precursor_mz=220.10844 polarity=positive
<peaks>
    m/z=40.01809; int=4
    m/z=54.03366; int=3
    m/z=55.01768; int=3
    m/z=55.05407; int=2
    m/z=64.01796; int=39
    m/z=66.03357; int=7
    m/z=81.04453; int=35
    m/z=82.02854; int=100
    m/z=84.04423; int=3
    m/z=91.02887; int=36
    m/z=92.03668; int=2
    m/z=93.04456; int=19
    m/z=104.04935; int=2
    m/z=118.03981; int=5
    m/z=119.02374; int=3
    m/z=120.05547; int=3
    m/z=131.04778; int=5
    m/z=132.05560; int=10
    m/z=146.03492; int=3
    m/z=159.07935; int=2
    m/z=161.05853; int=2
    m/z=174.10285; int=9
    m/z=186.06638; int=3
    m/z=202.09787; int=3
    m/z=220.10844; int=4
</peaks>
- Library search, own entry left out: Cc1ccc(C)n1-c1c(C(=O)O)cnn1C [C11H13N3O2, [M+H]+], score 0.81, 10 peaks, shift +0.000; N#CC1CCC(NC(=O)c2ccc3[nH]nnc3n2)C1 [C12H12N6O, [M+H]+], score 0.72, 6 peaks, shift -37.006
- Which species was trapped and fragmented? [M+H]+
- Write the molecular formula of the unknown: C11H13N3O2
- For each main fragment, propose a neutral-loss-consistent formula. 202.09787 C11H12N3O+; 174.10285 C10H12N3+; 132.05560 C7H6N3+; 131.04778 C7H5N3+; 118.03981 C6H4N3+
- Which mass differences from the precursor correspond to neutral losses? H2O (water) to 202.09787, CH2O2 (formic acid (or H2O + CO)) to 174.10285
- Deduced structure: C(C)(C)Cc1nnc2c(C(=O)O)cccn12
- Which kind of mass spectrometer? Orbitrap ID-X
- Energy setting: NCE 60
